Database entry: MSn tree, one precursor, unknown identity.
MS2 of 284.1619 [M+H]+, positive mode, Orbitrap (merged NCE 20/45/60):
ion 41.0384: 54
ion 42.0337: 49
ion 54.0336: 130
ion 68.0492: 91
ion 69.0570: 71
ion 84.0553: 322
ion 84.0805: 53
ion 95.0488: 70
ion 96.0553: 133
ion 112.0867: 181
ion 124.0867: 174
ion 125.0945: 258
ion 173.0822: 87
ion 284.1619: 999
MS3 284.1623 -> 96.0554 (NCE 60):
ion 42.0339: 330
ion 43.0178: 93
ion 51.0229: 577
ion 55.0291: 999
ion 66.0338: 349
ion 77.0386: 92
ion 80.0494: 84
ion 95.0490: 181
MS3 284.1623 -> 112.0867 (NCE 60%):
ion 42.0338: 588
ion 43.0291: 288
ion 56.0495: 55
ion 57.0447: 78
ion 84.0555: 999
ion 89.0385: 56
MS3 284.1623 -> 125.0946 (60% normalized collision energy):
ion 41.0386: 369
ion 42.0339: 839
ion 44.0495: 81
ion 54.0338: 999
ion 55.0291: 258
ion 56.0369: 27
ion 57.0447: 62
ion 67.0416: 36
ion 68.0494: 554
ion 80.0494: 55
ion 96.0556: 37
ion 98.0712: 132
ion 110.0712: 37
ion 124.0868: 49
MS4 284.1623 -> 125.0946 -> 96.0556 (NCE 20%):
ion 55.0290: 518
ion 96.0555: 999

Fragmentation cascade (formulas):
C14H18N7+ -(C10H12N4)-> C4H6N3+
C14H18N7+ -(C9H8N4)-> C5H10N3+
C14H18N7+ -(C8H7N4)-> C6H11N3+ -(C2H5)-> C4H6N3+
Q: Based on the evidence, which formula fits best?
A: C14H17N7
Q: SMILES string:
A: CCn1nnc(C)c1CNc1cnn(-c2ccccc2)n1
